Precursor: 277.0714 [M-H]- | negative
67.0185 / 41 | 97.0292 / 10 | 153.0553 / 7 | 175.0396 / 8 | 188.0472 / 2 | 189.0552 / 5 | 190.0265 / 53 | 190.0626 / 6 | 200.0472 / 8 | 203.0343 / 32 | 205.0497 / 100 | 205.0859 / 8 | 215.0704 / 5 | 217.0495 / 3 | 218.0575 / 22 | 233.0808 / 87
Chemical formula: C14H14O6
What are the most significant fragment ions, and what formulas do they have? 233.0808 C13H13O4-; 205.0497 C11H9O4-; 190.0265 C10H6O4-
Classification: Benzopyrans / 1-benzopyrans
Elucidated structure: O(C)c1cc(OC)c2c(=O)cc(CCC(=O)O)oc2c1
Instrument: Orbitrap ID-X
Which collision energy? NCE 30%
